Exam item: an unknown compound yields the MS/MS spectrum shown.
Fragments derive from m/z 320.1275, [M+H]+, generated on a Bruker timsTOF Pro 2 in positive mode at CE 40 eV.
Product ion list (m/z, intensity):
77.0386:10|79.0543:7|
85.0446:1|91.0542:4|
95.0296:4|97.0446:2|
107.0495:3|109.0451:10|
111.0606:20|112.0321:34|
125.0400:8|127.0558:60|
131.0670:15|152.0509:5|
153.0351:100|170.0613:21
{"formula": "C15H17F4NO2", "smiles": "C(F)(F)(F)C1CCCC(NC(=O)c2ccc(OC)c(F)c2)C1"}
